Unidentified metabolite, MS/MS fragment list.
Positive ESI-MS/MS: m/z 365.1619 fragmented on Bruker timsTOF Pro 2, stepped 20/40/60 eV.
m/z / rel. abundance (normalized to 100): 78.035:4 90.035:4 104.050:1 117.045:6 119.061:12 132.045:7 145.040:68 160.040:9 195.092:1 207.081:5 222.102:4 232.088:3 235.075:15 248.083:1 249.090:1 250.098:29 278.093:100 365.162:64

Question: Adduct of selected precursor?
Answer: [M+H]+
Question: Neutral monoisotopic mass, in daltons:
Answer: 364.1535
Question: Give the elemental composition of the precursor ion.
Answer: C20H21N4O3+
Question: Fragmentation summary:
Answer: 278.093 C16H12N3O2+; 250.098 C15H12N3O+; 160.040 C9H6NO2+; 145.040 C8H5N2O+; 119.061 C7H7N2+
Question: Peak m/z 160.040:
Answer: C9H6NO2+
Question: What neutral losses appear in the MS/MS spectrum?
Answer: C4H9NO (morpholine) to 278.093
Question: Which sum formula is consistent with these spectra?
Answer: C20H20N4O3
Question: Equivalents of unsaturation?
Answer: 13
Question: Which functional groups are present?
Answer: amide, benzene ring, pyridine, morpholine, imidazole
Question: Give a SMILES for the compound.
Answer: Cc1ccc(NC(=O)c2cnc3ccccn23)cc1C(=O)N1CCOCC1
